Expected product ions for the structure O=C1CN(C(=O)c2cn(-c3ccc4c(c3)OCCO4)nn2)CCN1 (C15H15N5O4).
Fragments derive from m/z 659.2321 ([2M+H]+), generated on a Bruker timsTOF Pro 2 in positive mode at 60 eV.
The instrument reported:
99.056 <0.34>
127.049 <0.02>
174.018 <0.02>
176.071 <0.02>
176.075 <0.02>
188.071 <0.03>
190.098 <0.03>
202.051 <1.00>
204.067 <0.53>
216.066 <0.07>
Ion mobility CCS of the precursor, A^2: 246.2
